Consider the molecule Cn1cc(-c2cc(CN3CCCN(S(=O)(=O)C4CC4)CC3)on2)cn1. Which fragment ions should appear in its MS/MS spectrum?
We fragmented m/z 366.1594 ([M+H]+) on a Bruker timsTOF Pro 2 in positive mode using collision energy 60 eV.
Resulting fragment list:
<m_z>68.0498 70.0658 80.0499 82.0657 83.0607 84.0451 84.0809 85.0889 97.0764 107.0608 108.0562 109.0401 111.0922 112.0995 134.0719 148.0448 162.0624 163.0738 174.0587 217.1016</m_z>
<int>5 8 5 55 10 3 8 4 20 5 22 12 100 51 15 4 10 3 26 8</int>
<ann>"C4H6N+" "C4H8N+" "C5H6N+" "C5H8N+" "C4H7N2+" "C4H6NO+" "C5H10N+" "C5H11N+" "C5H9N2+" "C6H7N2+" "C5H6N3+" "C5H5N2O+" "C6H11N2+" "C6H12N2+" "C7H8N3+" "" "" "" "C7H12NO2S+" "C9H17N2O2S+"</ann>
